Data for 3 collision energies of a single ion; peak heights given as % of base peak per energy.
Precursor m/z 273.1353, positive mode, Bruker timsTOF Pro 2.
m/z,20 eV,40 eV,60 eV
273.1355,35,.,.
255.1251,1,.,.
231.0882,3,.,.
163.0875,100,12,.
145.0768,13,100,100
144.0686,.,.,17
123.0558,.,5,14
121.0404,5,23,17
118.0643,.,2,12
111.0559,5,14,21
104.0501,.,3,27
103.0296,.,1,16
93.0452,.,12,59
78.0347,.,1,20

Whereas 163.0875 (C9H11N2O+) is the most intense fragment under gentle conditions, 145.0768 (C9H9N2+) prevails under harsh ones.
adduct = [M+H]+
fragments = 163.0875 C9H11N2O+, 145.0768 C9H9N2+, 144.0686 C9H8N2+, 123.0558 C6H7N2O+, 121.0404 C6H5N2O+, 118.0643 C8H8N+, 111.0559 C5H7N2O+, 104.0501 C7H6N+
formula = C14H16N4O2
smiles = CC(C)Nc1ncccc1C(=O)Nc1ncccc1O
